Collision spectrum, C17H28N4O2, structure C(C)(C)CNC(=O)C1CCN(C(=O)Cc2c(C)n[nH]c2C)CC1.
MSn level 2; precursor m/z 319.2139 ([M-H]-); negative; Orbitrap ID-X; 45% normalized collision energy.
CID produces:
m/z = 41.9981; 115.0759; 125.0714; 135.0558; 152.0821; 176.0822; 183.1494
rel_int = 38; 60; 14; 19; 14; 18; 100
